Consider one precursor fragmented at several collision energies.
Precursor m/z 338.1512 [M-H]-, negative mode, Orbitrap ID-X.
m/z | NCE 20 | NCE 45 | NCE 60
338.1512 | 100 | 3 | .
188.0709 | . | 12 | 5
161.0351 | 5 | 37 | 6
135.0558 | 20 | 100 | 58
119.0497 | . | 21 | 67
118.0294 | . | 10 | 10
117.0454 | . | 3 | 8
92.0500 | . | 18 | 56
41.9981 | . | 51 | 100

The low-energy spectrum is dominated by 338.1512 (C19H20N3O3-), the high-energy spectrum by 41.9981 (CNO-).
What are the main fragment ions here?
188.0709 C11H10NO2-, 161.0351 C8H5N2O2-, 135.0558 C7H7N2O-, 119.0497 C8H7O-, 118.0294 C7H4NO-, 92.0500 C6H6N-, 41.9981 CNO-
What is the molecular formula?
C19H21N3O3
Suggested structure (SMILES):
COc1ccc(C2CCN(C(=O)Nc3ccc(C(N)=O)cc3)C2)cc1
